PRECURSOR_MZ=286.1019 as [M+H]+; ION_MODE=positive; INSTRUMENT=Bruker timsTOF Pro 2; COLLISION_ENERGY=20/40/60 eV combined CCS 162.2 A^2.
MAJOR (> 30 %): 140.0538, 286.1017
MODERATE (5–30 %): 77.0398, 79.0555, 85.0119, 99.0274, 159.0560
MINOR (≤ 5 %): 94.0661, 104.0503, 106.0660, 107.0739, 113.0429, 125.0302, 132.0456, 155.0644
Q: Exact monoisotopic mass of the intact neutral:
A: 285.0936
Q: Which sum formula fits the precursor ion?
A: C15H16N3OS+
Q: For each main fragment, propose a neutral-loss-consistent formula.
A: 159.0560 C9H7N2O+; 140.0538 C7H10NS+; 77.0398 C6H5+
Q: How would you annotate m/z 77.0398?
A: C6H5+
Q: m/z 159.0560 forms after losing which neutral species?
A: C6H9NS
Q: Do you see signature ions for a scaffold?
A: 77.0398 = phenyl
Q: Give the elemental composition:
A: C15H15N3OS
Q: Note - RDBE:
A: 10
Q: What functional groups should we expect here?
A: benzene ring; thiazole
Q: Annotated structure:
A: CC(C)c1csc(Cn2ncc3ccccc3c2=O)n1
Q: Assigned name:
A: 2-{[4-(propan-2-yl)-1,3-thiazol-2-yl]methyl}-1,2-dihydrophthalazin-1-one
